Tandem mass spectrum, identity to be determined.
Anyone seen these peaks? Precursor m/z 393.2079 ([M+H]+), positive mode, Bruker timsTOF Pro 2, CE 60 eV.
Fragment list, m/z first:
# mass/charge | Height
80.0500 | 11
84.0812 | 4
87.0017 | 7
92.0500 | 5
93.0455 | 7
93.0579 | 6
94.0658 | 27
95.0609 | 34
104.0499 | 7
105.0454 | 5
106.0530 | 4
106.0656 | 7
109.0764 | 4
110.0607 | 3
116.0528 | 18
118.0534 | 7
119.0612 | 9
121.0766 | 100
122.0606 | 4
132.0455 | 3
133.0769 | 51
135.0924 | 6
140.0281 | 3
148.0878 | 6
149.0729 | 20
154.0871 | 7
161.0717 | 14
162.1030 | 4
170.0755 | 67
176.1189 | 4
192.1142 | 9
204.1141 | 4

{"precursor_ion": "C18H29N6O2S+", "formula": "C18H28N6O2S", "smiles": "COCCN1C(=O)CC(CNc2nc(C(C)(C)C)ns2)C1c1cnn(C)c1"}
